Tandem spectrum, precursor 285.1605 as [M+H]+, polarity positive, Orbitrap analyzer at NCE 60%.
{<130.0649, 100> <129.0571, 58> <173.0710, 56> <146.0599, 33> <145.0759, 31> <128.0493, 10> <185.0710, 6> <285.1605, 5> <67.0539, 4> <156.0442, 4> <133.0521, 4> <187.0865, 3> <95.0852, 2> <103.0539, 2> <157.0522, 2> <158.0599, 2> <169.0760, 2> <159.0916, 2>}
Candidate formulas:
C10H20N8S (+0.2 ppm), C11H26Cl2N4 (-0.8 ppm), C17H20N2O2 (+2.6 ppm), C15H25O3P (-3.2 ppm); 13 CHNOPSFCl formulas within 5 ppm
MolecularFormula:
C17H20N2O2
Calculated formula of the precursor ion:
C17H21N2O2+
What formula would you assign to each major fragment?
173.0710 C10H9N2O+; 145.0759 C9H9N2+; 130.0649 C9H8N+; 129.0571 C9H7N+; 128.0493 C9H6N+
Determine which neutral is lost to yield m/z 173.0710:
C7H12O
What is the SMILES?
O=C(NCC1(CO)CCCC1)c1ccnc2ccccc12
